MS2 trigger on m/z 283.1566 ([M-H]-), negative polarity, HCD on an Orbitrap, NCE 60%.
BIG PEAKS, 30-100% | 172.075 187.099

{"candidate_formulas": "C8H22ClFN8 (-0.4 ppm), C16H20N4O (+0.6 ppm), C16H28S2 (+2.2 ppm), C8H24N6O3S (+2.9 ppm); 6 CHNOPSFCl formulas within 5 ppm", "formula": "C16H20N4O", "fragments": "187.099 C10H11N4-, 172.075 C9H8N4-", "groups": "amide, benzene ring", "smiles": "CCc1nc(-c2ccccc2NC(=O)C2CCCC2)n[nH]1"}
